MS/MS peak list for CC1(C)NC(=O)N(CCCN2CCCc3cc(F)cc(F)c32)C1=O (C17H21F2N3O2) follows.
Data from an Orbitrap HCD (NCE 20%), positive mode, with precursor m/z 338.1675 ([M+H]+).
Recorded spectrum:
WEAK: 125.0706 [C6H9N2O+]. MEDIUM: 338.1677 [C17H22F2N3O2+], 138.0909 [C8H12NO+], 181.0970 [C9H13N2O2+]. STRONG: 169.0970 [C8H13N2O2+], 155.1174 [C8H15N2O+].
